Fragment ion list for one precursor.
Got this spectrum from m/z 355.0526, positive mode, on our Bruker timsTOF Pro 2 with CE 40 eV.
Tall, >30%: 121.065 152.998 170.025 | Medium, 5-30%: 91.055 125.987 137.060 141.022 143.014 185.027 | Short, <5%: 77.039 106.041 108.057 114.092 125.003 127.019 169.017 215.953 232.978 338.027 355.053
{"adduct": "[M+H]+", "formula": "C15H15ClN2O4S", "name": "2-chloro-4-(4-methoxy-2-methylbenzenesulfonamido)benzamide", "smiles": "COc1ccc(S(=O)(=O)Nc2ccc(C(N)=O)c(Cl)c2)c(C)c1"}
